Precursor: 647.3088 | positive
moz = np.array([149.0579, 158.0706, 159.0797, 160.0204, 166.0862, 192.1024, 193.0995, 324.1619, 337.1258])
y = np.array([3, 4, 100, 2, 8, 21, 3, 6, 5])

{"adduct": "[2M+H]+", "formula": "C20H21NO3", "smiles": "c1(CC(=O)NC(C)c2oc3ccccc3c2C)cccc(OC)c1", "instrument": "Bruker timsTOF Pro 2", "collision_energy": "40 eV"}
